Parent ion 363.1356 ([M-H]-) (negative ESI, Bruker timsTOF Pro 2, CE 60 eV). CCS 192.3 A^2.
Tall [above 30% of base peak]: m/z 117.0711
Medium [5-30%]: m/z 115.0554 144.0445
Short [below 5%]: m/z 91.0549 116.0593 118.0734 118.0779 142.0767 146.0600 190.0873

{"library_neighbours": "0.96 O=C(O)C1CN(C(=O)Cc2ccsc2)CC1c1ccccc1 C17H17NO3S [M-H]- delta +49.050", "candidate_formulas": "C14H20N8O2S (-0.3 ppm), C21H20N2O4 (+1.6 ppm), C14H17F5N6 (-1.7 ppm), C17H30ClO2PS (+9.9 ppm); 98 CHNOPSFCl formulas within 10 ppm", "formula": "C21H20N2O4", "groups": "carboxylic acid, amide, lactam, benzene ring, pyrrolidine", "smiles": "C(=O)(O)C1CN(C(=O)CN2Cc3ccccc3C2=O)CC1c1ccccc1", "name": "rac-(3R,4R)-1-[2-(1-oxo-2,3-dihydro-1H-isoindol-2-yl)acetyl]-4-phenylpyrrolidine-3-carboxylic acid"}
